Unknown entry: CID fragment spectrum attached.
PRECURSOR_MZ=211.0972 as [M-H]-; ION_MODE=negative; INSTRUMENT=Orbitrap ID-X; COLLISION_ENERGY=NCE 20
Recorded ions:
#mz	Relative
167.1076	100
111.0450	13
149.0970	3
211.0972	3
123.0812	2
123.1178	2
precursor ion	C11H15O4-
formula	C11H16O4
class	Fatty acids and conjugates
smiles	CC(=CC(=O)O)C=C(C)CC(C)C(=O)O
